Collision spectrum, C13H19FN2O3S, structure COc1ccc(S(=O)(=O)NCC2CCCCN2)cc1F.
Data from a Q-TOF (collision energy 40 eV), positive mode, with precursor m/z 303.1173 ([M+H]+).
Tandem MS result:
above 30% of base peak:
84.081,98.097,125.040,141.035,189.002
5-30%:
77.039,79.054,81.070,95.029,96.081,110.016,153.046,303.118
below 5%:
69.070,70.065,97.045
